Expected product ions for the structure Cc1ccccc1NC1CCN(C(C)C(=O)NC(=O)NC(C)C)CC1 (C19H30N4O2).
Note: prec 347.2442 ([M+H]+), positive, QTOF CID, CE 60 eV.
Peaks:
69.0702 : 30 = C5H9+ / 81.0701 : 14 = C6H9+ / 82.0657 : 18 = C5H8N+ / 84.0813 : 23 = C5H10N+ / 91.0540 : 10 = C7H7+ / 98.0974 : 100 = C6H12N+ / 99.0557 : 47 = C4H7N2O+ / 110.0971 : 96 = C7H12N+ / 115.0516 : 12 = C4H7N2O2+ / 131.0742 : 13 = C9H9N+ / 132.0814 : 11 = C9H10N+ / 134.0972 : 29 = C9H12N+ / 144.0813 : 17 = C10H10N+ / 145.0893 : 22 = C10H11N+ / 153.1029 : 79 = C8H13N2O+ / 160.1125 : 57 = C11H14N+
CCS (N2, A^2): 193.6
